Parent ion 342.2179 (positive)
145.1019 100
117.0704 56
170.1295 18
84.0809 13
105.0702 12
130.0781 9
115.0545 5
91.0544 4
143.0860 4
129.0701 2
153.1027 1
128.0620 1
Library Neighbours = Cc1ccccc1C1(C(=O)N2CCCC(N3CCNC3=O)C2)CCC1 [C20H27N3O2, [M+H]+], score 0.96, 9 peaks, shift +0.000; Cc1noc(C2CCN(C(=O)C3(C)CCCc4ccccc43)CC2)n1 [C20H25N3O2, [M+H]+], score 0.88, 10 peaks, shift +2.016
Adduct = [M+H]+
Candidate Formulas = C20H27N3O2 (+0.9 ppm), C12H31N5O4S (+2.8 ppm), C10H28FN9OS (-4.5 ppm), C16H33ClFNO3 (-7.8 ppm); 28 CHNOPSFCl formulas within 10 ppm
Formula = C20H27N3O2
Diagnostic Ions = 84.0809 = tetrahydropyridinium (piperidine type)
Groups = amide; urea; benzene ring; piperidine
Smiles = Cc1cccc(C2(C(=O)N3CCCC(N4CCNC4=O)C3)CCC2)c1
Instrument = Bruker timsTOF Pro 2
Collision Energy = 40 eV
Ccs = 176.7
